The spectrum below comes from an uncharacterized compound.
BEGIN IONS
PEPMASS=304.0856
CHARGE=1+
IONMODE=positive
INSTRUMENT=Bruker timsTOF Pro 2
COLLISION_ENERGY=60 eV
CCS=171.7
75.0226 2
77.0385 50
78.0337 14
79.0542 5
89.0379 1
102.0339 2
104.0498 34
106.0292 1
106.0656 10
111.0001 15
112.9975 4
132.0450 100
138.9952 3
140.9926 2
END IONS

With [M+H]+ as the ion type, we get M = 304.0856 - 1.0073 = 303.0783.
Formula: C15H14ClN3O2, +2.9 ppm, RDBE 10 (one of 49 candidates at 10 ppm).
Fragment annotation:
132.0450 C8H6NO+, loss of C7H9ClN2O
111.0001 C6H4Cl+, loss of C9H11N3O2
106.0656 C7H8N+, loss of C8H7ClN2O2
104.0498 C7H6N+, loss of C8H9ClN2O2
77.0385 C6H5+, loss of C9H10ClN3O2; phenyl
Fragmentation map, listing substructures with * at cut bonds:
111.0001 *c1ccc(Cl)cc1
Correct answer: N(C(N)=O)c1cccc(CNC(=O)c2ccc(Cl)cc2)c1 with formula C15H14ClN3O2
